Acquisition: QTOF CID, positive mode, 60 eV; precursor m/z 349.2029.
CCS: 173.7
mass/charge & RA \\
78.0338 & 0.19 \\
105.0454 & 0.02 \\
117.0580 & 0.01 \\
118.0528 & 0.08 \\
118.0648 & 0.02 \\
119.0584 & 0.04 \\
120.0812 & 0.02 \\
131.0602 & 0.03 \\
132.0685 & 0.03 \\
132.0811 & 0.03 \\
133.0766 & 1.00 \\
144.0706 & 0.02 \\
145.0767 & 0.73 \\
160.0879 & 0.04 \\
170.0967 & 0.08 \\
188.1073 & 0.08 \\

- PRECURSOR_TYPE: [M+H]+
- Which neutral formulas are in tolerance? C21H24N4O (+1.8 ppm), C21H32S2 (+3.1 ppm), C16H24F4N4 (+5.5 ppm), C15H28F4O4 (+9.3 ppm); 34 CHNOPSFCl formulas within 10 ppm
- What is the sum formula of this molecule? C21H24N4O
- Which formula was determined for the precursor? C21H25N4O+
- Double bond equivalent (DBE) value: 12
- Identity: 1-(3-{1-[({2-methylimidazo[1,2-a]pyridin-3-yl}methyl)amino]ethyl}phenyl)pyrrolidin-2-one
- SMILES: Cc1nc2ccccn2c1CNC(C)c1cccc(N2CCCC2=O)c1
